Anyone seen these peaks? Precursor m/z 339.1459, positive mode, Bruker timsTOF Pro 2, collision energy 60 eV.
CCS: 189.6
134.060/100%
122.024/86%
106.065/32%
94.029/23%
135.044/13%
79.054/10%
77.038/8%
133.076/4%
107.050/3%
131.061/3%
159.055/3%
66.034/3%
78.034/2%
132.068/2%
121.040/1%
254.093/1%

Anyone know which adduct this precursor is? [M+H]+
Give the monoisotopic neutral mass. 338.1379
Top-ranked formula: C18H18N4O3
Assign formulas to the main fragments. 134.060 C8H8NO+; 122.024 C6H4NO2+; 106.065 C7H8N+
What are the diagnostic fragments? 77.038 = phenyl
SMILES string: Cc1cc(-c2nnco2)ccc1NC(=O)c1ccc(OC(C)C)nc1
